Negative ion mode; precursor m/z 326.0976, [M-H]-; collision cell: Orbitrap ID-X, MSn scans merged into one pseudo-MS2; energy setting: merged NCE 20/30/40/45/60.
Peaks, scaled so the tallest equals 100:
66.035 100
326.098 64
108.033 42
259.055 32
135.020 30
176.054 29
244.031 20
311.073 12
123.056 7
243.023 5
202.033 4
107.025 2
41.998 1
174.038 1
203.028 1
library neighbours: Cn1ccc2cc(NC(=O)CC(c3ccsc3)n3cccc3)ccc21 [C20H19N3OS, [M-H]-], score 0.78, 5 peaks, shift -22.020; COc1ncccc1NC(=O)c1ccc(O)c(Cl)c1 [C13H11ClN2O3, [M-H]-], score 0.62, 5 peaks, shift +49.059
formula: C17H17N3O2S
fragments: 259.055 C13H11N2O2S-, 108.033 C5H4N2O-, 66.035 C4H4N-
smiles: C(C(=O)Nc1ccc(OC)nc1)C(c1ccsc1)n1cccc1
